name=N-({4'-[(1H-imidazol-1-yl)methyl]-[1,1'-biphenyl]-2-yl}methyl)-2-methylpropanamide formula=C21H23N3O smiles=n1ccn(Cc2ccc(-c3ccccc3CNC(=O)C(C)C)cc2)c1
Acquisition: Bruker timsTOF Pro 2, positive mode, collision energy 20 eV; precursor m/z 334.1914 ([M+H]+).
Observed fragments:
334.192 : 100 C21H24N3O+ / 266.154 : 94 C18H20NO+ / 247.123 : 2 C17H15N2+ / 196.112 : 6 C14H14N+ / 179.086 : 93 C14H11+
CCS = 178.9
